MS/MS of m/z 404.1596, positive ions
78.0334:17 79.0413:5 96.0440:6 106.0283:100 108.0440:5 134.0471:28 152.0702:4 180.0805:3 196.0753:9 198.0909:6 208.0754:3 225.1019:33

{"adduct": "[M+H]+", "formula": "C23H21N3O4", "fragments": "225.1019 C14H13N2O+; 152.0702 C8H10NO2+; 134.0471 C7H6N2O+; 108.0440 C6H6NO+; 106.0283 C6H4NO+; 96.0440 C5H6NO+; 79.0413 C5H5N+; 78.0334 C5H4N+", "smiles": "O=C(NC(Cc1ccccc1)C(=O)Nc1ccc2c(c1)OCCO2)c1cccnc1", "instrument": "Orbitrap ID-X", "collision_energy": "NCE 60"}
